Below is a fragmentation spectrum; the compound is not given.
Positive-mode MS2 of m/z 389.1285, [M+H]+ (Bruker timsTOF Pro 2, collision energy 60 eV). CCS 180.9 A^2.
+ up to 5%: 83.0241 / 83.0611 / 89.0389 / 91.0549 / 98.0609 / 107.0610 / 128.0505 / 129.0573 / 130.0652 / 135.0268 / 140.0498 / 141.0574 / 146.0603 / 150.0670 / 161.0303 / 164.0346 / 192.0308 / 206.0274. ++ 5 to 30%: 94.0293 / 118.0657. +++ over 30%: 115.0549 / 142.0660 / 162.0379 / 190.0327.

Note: [M+H]+ assumed; M = 389.1285 - 1.0073 = 388.1212 Da.
Of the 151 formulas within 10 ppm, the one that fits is C18H20N4O4S (+1.8 ppm, RDBE 11).
Main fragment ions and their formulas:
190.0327 C10H8NOS+, loss of C8H13N3O3
162.0379 C9H8NS+, loss of C9H13N3O4
150.0670 C7H8N3O+, loss of C11H13NO3S
142.0660 C10H8N+, loss of C8H13N3O4S
140.0498 C10H6N+, loss of C8H15N3O4S
130.0652 C9H8N+, loss of C9H13N3O4S
94.0293 C5H4NO+, loss of C13H17N3O3S
Spectrum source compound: COC1CC(c2nc(C)no2)N(S(=O)(=O)c2cccc3cc(C)cnc23)C1, C18H20N4O4S.
